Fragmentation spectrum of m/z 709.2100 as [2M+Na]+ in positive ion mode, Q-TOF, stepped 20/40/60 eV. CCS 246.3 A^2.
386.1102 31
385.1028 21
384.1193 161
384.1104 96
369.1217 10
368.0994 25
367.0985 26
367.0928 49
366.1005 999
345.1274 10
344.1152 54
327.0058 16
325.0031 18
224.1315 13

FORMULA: C16H17N5O2S
PRECURSOR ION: C32H34N10NaO4S2+
RDBE: 11
